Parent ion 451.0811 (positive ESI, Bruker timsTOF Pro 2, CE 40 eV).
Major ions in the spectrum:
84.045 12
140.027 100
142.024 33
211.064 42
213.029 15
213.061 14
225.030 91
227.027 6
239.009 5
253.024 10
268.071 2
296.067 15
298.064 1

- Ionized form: [M+H]+
- Monoisotopic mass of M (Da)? 450.0729
- Precursor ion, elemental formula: C20H18ClF2N4O2S+
- Base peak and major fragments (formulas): 296.067 C13H12F2N3OS+; 253.024 C11H7F2N2OS+; 239.009 C10H5F2N2OS+; 225.030 C10H7F2N2S+; 213.029 C9H7F2N2S+; 84.045 C4H6NO+
- Which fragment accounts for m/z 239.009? C10H5F2N2OS+
- Single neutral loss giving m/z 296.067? C7H6ClNO
- What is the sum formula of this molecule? C20H17ClF2N4O2S
- What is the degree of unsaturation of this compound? 13
- Which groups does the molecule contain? amide; tertiary amine; benzene ring; thiazole; aryl fluoride; aryl chloride
- Canonical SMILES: CN(CC(=O)Nc1nc(-c2cc(F)ccc2F)cs1)CC(=O)Nc1ccccc1Cl
